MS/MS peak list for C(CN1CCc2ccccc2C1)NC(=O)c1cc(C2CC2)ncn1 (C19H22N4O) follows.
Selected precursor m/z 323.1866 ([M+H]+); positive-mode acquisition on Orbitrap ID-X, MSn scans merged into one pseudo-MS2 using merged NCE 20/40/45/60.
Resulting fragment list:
- large, over 30%: 190.097 323.186
- medium, 5 to 30%: 45.033 65.038 92.049 110.060 119.060 137.071 146.071
- small, up to 5%: 134.096 160.112
